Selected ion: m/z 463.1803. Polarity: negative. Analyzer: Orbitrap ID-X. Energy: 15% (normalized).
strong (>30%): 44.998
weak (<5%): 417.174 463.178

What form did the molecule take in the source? [M+HCOO]-
Predicted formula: C21H24F2N4O3
MS2 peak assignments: 417.174 C21H23F2N4O3-
How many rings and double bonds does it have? 11
Substructures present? lactam, urea, benzene ring, aryl fluoride
Q: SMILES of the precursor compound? O=C(NCc1noc2c1CCCC2)NC1CCCN(Cc2ccc(F)cc2F)C1=O
